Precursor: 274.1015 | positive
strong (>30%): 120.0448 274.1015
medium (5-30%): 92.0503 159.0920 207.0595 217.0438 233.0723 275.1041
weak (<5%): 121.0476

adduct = [M+H]+
formula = C14H15N3OS
smiles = Cc1ccc(C(=O)N(c2nc(C)cs2)C2CC2)cn1
name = N-cyclopropyl-6-methyl-N-(4-methyl-1,3-thiazol-2-yl)pyridine-3-carboxamide
instrument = Bruker timsTOF Pro 2
collision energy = 20 eV
ccs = 161.8
